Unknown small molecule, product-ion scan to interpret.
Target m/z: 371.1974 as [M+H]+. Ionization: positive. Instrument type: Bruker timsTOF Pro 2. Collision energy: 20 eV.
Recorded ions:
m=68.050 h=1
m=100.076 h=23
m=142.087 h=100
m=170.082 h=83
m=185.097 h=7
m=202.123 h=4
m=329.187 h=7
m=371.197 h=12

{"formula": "C21H26N2O4", "rdbe": "10", "groups": "amide; methoxy; benzene ring; pyrrolidine", "smiles": "COc1ccc2ccccc2c1CCNC(=O)C1CC(OC)CN1C(C)=O"}
